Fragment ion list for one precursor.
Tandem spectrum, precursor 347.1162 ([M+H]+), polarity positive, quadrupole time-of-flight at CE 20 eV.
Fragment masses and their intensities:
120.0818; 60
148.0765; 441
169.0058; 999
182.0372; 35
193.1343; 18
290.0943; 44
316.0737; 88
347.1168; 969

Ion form [M+H]+; neutral M computed as 347.1162 - 1.0073 = 346.1089.
Accurate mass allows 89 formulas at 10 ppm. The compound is C18H19ClN2O3 (+1.5 ppm, 10 rings plus double bonds).
Working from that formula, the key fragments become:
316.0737 C17H15ClNO3+, loss of methylamine (CH5N)
290.0943 C16H17ClNO2+, loss of C2H3NO
182.0372 C9H9ClNO+, loss of C9H11NO2
169.0058 C8H6ClO2+, loss of C10H14N2O
148.0765 C9H10NO+, loss of C9H10ClNO2
120.0818 C8H10N+, loss of C10H10ClNO3
Fragmentation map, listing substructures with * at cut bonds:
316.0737 *C(=O)c1ccc(CN(C)C(=O)c2ccc(Cl)cc2OC)cc1
290.0943 *c1ccc(CN(C)C(=O)c2ccc(Cl)cc2OC)cc1
182.0372 *CN(C)C(=O)c1ccc(Cl)cc1*
169.0058 *C(=O)c1ccc(Cl)cc1OC
The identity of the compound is CNC(=O)c1ccc(CN(C)C(=O)c2ccc(Cl)cc2OC)cc1, formula C18H19ClN2O3.
